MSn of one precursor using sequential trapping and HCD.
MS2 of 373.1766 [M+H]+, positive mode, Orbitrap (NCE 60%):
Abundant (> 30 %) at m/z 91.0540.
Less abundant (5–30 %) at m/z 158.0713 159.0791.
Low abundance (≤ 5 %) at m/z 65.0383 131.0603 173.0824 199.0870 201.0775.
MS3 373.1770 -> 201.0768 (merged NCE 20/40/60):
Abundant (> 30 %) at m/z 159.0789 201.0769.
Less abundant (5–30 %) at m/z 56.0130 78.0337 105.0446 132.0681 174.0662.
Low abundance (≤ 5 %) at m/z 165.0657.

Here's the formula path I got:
C21H21N6O+ -(C11H12N2)-> C10H9N4O+
- Formula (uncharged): C21H20N6O
- Proposed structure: Cc1c(C(=O)NCc2ccc(-n3ccnc3)nc2)cnn1Cc1ccccc1
